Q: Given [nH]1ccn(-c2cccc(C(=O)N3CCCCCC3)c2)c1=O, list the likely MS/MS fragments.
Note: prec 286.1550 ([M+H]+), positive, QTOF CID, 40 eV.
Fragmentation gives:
[104.050; 3 (C7H6N+) / 116.050; 21 (C8H6N+) / 131.062; 6 (C8H7N2+) / 132.045; 2 (C8H6NO+) / 159.056; 100 (C9H7N2O+) / 187.051; 83 (C10H7N2O2+)]
